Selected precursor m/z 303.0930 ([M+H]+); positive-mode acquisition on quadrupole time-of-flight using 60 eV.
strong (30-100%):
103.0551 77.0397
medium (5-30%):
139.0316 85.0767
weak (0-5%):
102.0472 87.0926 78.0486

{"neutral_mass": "302.0856", "fragments": "139.0316 C8H8Cl+, 103.0551 C8H7+, 77.0397 C6H5+", "formula": "C13H19ClN2O2S", "groups": "tertiary amine, sulfonamide, benzene ring, piperazine, aryl chloride", "smiles": "CC(c1cccc(Cl)c1)N1CCN(S(C)(=O)=O)CC1"}
